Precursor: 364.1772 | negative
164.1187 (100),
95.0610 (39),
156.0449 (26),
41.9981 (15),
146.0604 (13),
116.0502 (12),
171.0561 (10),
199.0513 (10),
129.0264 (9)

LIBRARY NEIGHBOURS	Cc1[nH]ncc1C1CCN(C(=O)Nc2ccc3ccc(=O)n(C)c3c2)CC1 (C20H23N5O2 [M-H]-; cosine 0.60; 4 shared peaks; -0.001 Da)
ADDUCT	[M-H]-
CANDIDATE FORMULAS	C20H31NOS2 (-0.6 ppm), C16H28FNO7 (-1.4 ppm), C20H23N5O2 (-1.9 ppm), C13H28F4N3O2P (-2.9 ppm); 21 CHNOPSFCl formulas within 5 ppm
FORMULA	C20H23N5O2
PRECURSOR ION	C20H22N5O2-
FRAGMENTS	199.0513 C11H7N2O2-; 171.0561 C10H7N2O-; 164.1187 C9H14N3-; 156.0449 C10H6NO-; 116.0502 C8H6N-; 95.0610 C5H7N2-; 41.9981 CNO-
DIAGNOSTIC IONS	41.9981 = cyanate
SMILES	Cc1cc(C2CCCN(C(=O)Cn3cc(C(N)=O)c4ccccc43)C2)n[nH]1
INSTRUMENT	Orbitrap ID-X
COLLISION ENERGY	NCE 60%
